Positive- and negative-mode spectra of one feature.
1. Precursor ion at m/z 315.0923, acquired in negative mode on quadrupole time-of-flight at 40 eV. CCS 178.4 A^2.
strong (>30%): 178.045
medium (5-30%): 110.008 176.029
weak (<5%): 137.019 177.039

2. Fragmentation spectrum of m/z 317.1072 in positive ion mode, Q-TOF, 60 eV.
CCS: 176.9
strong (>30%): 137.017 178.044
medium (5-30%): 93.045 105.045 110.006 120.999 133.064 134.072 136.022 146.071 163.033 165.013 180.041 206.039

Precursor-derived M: 316.0996 from 315.0923 as [M-H]-; 316.0999 from 317.1072 as [M+H]+.
1. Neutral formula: C15H16N4O2S
2. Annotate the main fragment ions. from the [M-H]- precursor, 178.045 C8H8N3S-; 176.029 C8H6N3S-
3. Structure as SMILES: Cc1nc(N)c2c(C)c(C(=O)NCCc3ccco3)sc2n1
4. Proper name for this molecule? 4-amino-N-[2-(furan-2-yl)ethyl]-2,5-dimethylthieno[2,3-d]pyrimidine-6-carboxamide
